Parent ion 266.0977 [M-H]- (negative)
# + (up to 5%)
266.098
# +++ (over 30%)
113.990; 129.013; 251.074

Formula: C12H17N3O2S
Precursor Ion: C12H16N3O2S-
Groups: methoxy, urea, thiazole
Smiles: COc1cnc(NC(=O)NCC2CC=CCC2)s1
Instrument: Orbitrap ID-X
Collision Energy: NCE 20
